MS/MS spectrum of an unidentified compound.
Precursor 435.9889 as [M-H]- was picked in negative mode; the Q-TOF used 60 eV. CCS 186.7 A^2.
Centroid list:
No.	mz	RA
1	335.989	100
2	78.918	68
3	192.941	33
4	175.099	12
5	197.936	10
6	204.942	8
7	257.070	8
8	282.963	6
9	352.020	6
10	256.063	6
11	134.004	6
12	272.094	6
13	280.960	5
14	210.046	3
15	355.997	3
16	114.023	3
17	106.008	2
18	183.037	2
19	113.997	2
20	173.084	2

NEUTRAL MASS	436.9957
FORMULA	C16H13BrFN5O2S
SMILES	c1(Br)cc(S(=O)(=O)Nc2ccc3nnc(C(C)C)n3c2)c(F)cc1C#N
